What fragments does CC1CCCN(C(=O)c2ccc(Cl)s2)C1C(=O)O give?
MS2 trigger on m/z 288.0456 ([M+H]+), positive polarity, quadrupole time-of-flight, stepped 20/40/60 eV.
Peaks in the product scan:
72.9847 : 0.09 / 98.0970 : 0.12 <C6H12N+> / 116.9565 : 0.07 <C4H2ClS+> / 144.9516 : 1.00 <C5H2ClOS+> / 242.0410 : 0.22 <C11H13ClNOS+>
CCS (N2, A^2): 158.0
